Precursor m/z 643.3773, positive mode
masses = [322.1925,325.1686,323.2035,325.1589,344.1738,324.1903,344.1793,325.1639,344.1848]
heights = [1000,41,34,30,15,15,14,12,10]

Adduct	[2M+H]+
Formula	C17H24FN3O2
Fragments	322.1925 C17H25FN3O2+
Instrument	Bruker timsTOF Pro 2
Collision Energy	20 eV
Ccs	239.8
